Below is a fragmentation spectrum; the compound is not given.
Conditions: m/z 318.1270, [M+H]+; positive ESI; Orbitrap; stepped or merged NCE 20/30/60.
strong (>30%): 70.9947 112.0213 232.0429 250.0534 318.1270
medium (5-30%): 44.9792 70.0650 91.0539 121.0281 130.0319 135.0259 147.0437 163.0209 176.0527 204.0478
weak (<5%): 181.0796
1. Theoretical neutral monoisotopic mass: 317.1198
2. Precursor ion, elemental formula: C16H20N3O2S+
3. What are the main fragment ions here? 232.0429 C12H10NO2S+, 112.0213 C5H6NS+, 70.0650 C4H8N+
4. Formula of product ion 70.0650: C4H8N+
5. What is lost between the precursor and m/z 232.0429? C4H10N2
6. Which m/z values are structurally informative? 70.0650 = pyrrolinium (proline/pyrrolidine immonium)
7. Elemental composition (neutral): C16H19N3O2S
8. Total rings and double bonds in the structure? 9
9. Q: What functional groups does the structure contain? amide, secondary amine, benzene ring, pyrrolidine, thiazole
10. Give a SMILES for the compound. Cc1nc(COc2cccc(C(=O)NC3CCNC3)c2)cs1
